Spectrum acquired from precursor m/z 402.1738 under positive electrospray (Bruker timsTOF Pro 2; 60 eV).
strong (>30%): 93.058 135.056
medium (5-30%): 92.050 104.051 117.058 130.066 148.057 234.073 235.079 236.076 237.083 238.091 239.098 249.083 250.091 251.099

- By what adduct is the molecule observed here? [M+H]+
- What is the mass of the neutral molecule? 401.1652
- Formulas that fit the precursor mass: C20H21F2N5O2 (+0.5 ppm), C23H20FN5O (+3.3 ppm), C18H27NO9 (-5.1 ppm), C17H25F2N5O2S (-7.9 ppm); 98 CHNOPSFCl formulas within 10 ppm
- So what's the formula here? C23H20FN5O
- Identify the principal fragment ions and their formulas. 251.099 C16H12FN2+, 250.091 C16H11FN2+, 249.083 C16H10FN2+, 239.098 C15H12FN2+, 238.091 C15H11FN2+, 235.079 C16H10FN+, 234.073 C16H9FN+, 135.056 C7H7N2O+
- What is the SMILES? O=C(NCc1cccnc1)NCc1cn(-c2ccccc2)nc1-c1ccc(F)cc1
